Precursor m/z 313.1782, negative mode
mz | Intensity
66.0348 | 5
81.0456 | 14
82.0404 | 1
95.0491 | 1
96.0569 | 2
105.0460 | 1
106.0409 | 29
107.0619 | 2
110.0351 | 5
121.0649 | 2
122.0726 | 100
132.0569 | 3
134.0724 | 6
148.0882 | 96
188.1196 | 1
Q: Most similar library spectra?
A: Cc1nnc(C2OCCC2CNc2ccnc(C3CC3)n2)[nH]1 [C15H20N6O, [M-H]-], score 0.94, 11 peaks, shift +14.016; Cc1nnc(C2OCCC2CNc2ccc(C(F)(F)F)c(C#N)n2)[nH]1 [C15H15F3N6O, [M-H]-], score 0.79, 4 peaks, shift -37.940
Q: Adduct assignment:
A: [M-H]-
Q: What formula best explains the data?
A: C16H22N6O
Q: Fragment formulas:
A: 148.0882 C8H10N3-; 134.0724 C7H8N3-; 122.0726 C6H8N3-; 106.0409 C5H4N3-; 81.0456 C4H5N2-
Q: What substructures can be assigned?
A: pyrimidine
Q: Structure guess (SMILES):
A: Cc1cc(NCC2CCOC2c2nnc(C)[nH]2)nc(C2CC2)n1
Q: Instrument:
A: Bruker timsTOF Pro 2
Q: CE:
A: 60 eV
Q: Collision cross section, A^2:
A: 184.5
